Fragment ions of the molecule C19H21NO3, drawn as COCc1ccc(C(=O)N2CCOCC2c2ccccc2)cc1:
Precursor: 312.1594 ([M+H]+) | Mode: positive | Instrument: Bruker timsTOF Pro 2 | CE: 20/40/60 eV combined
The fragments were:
strong (>30%): 89.0390 [C7H5+] 149.0606 [C9H9O2+] 192.1027 [C11H14NO2+]
medium (5-30%): 118.0422 [C8H6O+] 121.0655 [C8H9O+] 312.1597 [C19H22NO3+]
weak (<5%): 91.0538 [C7H7+] 117.0578 [C8H7N+] 148.0763 [C9H10NO+] 161.0843 [C10H11NO+] 193.0867 [C11H13O3+]
